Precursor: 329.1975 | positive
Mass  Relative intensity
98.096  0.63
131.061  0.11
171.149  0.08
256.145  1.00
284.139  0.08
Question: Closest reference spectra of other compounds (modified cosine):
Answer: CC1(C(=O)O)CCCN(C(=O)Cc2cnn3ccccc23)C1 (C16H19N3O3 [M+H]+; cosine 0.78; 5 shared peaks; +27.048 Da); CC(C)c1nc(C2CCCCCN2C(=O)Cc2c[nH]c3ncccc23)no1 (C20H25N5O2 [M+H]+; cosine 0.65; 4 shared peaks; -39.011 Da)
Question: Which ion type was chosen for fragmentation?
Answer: [M+H]+
Question: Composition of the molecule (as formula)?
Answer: C18H24N4O2
Question: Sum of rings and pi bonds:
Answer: 9
Question: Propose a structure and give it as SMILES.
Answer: CCNC(=O)C1(NC(=O)CNc2ccc(C#N)cc2)CCCCC1
Question: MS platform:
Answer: Bruker timsTOF Pro 2
Question: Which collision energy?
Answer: 20 eV
Question: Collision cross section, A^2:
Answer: 183.5
